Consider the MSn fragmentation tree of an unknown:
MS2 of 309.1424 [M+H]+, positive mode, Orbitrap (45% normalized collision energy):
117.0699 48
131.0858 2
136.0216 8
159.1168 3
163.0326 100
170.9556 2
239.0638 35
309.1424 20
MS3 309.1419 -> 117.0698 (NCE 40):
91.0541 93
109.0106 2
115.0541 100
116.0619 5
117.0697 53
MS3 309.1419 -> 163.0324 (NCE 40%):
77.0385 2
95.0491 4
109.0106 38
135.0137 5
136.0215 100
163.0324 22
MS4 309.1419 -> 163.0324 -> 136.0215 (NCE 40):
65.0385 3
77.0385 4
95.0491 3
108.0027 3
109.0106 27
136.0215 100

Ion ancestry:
C19H21N2S+ -(C10H12N2S)-> C9H9+
C19H21N2S+ -(C11H14)-> C8H7N2S+ -(CHN)-> C7H6NS+
Formula: C19H20N2S
Smiles: C1(c2ccccc2)N=C2Sc3ccccc3N2CC1C(C)C
